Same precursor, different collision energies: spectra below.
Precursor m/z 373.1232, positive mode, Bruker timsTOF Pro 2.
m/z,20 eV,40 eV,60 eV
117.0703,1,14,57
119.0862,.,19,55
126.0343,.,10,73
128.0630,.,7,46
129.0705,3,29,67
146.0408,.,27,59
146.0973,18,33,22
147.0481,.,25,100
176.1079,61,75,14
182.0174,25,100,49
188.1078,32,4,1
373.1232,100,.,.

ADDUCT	[M+H]+
FRAGMENTS	176.1079 C11H14NO+, 117.0703 C9H9+
FORMULA	C19H18ClFN4O
SMILES	OCC1c2ccccc2CCN1Cc1cn(-c2ccc(F)c(Cl)c2)nn1
